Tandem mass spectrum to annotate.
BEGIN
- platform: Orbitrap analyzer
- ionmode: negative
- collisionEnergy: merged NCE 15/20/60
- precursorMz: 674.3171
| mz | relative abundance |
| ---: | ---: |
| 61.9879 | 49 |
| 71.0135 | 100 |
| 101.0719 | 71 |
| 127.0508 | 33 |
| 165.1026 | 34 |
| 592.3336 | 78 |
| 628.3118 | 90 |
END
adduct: [M+HCOO]-
formula: C29H48ClN5O8
name: Destruxin chl
smiles: CCC(C)C1NC(=O)C2CCCN2C(=O)C(CC(O)CCl)OC(=O)CCNC(=O)C(C)N(C)C(=O)C(C(C)C)N(C)C1=O
reported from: Metarhizium anisopliae
